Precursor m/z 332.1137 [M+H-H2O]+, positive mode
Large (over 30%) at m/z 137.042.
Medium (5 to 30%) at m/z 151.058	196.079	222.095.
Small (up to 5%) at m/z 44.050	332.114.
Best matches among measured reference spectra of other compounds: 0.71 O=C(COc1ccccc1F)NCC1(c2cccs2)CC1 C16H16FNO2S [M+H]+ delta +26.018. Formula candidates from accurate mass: C18H23NO2S2 (-0.1 ppm), C12H22F3NO5S (-0.3 ppm), C10H16F5N5O3 (-1.0 ppm), C17H23Cl2F2N (-1.6 ppm), C10H17ClFN9O2 (-2.3 ppm); 41 CHNOPSFCl formulas within 5 ppm. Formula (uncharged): C18H23NO2S2. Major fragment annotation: 222.095 C12H16NOS+; 196.079 C10H14NOS+; 151.058 C9H11S+; 137.042 C8H9S+. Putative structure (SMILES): CC(O)c1ccc(CCNC(=O)C2(c3cccs3)CCCC2)s1. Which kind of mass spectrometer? Orbitrap ID-X. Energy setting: NCE 15.
